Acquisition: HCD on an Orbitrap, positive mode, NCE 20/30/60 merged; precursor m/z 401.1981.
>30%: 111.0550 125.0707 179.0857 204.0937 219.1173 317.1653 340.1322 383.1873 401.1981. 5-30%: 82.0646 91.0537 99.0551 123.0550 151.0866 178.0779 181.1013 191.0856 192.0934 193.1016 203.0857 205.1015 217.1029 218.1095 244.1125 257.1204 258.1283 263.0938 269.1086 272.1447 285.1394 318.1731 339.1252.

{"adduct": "[M+H]+", "formula": "C24H24N4O2", "fragments": "340.1322 C23H18NO2+, 317.1653 C21H21N2O+, 219.1173 C17H15+", "smiles": "Cc1[nH]nc2c1C(c1cc(CO)cc(-c3ccccc3)c1)(C(C)C)C(C#N)=C(N)O2", "name": "SHIN1"}
